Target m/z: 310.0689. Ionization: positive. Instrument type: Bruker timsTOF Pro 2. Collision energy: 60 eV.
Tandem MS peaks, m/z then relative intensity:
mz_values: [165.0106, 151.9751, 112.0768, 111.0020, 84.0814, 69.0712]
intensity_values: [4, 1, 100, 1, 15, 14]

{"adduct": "[M+H]+", "formula": "C13H15N3O2S2", "smiles": "Cn1c(SCCC2CCNC2=O)nc2ccsc2c1=O"}
